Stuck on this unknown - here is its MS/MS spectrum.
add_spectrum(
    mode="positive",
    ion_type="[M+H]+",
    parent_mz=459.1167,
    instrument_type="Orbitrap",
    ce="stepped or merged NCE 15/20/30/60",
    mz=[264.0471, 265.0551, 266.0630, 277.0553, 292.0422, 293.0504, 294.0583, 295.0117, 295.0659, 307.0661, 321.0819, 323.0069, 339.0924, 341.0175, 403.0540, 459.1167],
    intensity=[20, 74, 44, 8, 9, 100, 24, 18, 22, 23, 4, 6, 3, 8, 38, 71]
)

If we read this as [M+H]+, the neutral should be 459.1167 - 1.0073 = 458.1094 Da.
Searched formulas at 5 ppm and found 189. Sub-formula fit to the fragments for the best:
C16H26O13S 0.0 ppm, 100%
C18H29ClFO6PS -0.2 ppm, 100%
C14H20F2N4O11 -0.5 ppm, 99%
C16H23ClF3N4O4P -0.7 ppm, 100%
C21H22N4O4S2 +2.6 ppm, 100%
Candidates C21H22N4O4S2 and C16H26O13S share identical fragment coverage; final call C21H22N4O4S2 (+2.6 ppm, RDBE 13).
Assign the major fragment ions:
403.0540 C17H15N4O4S2+, loss of butene (C4H8)
341.0175 C15H9N4O2S2+, loss of C6H14O2
323.0069 C15H7N4OS2+, loss of C6H16O3
321.0819 C17H13N4OS+, loss of C4H10O3S
307.0661 C16H11N4OS+, loss of C5H12O3S
295.0659 C15H11N4OS+, loss of C6H12O3S
295.0117 C14H7N4S2+, loss of C7H16O4
293.0504 C15H9N4OS+, loss of C6H14O3S
265.0551 C14H9N4S+, loss of C7H14O4S
Structural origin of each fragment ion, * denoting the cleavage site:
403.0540 *S(=O)(=O)c1cc2c(Nc3ccc4scnc4c3)ncnc2cc1OCCO
341.0175 *c1cc2ncnc(Nc3ccc4scnc4c3)c2cc1S(*)(=O)=O
321.0819 *CCOc1cc2ncnc(Nc3ccc4scnc4c3)c2cc1*
307.0661 *COc1cc2ncnc(Nc3ccc4scnc4c3)c2cc1*
What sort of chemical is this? Benzodiazines
Record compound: RIP2 kinase inhibitor 1 [C21H22N4O4S2] CC(C)(C)S(=O)(=O)c1cc2c(Nc3ccc4scnc4c3)ncnc2cc1OCCO
